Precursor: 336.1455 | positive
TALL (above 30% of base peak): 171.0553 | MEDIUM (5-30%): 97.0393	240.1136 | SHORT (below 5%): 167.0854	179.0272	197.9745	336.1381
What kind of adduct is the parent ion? [M+H]+. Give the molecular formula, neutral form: C18H17N5O2. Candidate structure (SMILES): O=C(c1cccc(-n2cccn2)c1)N1CCC(Oc2ncccn2)C1. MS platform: Orbitrap ID-X. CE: 30% (normalized).
